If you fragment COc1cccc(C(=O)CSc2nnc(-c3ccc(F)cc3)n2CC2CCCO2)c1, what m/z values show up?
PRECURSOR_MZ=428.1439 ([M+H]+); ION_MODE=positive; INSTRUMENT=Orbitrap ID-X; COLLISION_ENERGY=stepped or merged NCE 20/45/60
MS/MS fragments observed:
strong (>30%): 428.1437 [C22H23FN3O3S+] 85.0644 [C5H9O+]
medium (5-30%): 43.0177 [C2H3O+] 67.0539 [C5H7+] 344.0862 [C17H15FN3O2S+] 57.0696 [C4H9+] 208.0340 [C9H7FN3S+]
weak (<5%): 121.0646 [C8H9O+] 55.0541 [C4H7+]
